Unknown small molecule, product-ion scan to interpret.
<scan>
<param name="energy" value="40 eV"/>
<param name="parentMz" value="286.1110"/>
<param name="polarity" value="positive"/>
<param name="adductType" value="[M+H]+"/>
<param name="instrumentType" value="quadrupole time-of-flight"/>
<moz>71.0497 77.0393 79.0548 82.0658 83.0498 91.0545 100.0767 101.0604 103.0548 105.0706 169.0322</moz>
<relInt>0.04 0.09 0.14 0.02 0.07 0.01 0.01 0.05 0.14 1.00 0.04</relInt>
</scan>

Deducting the [M+H]+ adduct from the precursor gives 286.1110 - 1.0073 = 285.1037 Da.
formula_candidates=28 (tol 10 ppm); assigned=C13H19NO4S; error=+0.9 ppm; rdbe=5
Assign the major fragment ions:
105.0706 C8H9+, loss of C5H11NO4S
103.0548 C8H7+, loss of C5H13NO4S
101.0604 C5H9O2+, loss of C8H11NO2S
83.0498 C5H7O+, loss of C8H13NO3S
77.0393 C6H5+, loss of C7H15NO4S; phenyl
Fragment-to-structure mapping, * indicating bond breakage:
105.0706 *c1ccc(C)cc1C
103.0548 *c1ccc(C)cc1C
101.0604 *C1(CO)CCOC1
83.0498 *CC1(*)CCOC1
The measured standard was N-[3-(hydroxymethyl)oxolan-3-yl]-2,4-dimethylbenzene-1-sulfonamide (C13H19NO4S), SMILES Cc1ccc(S(=O)(=O)NC2(CO)CCOC2)c(C)c1.
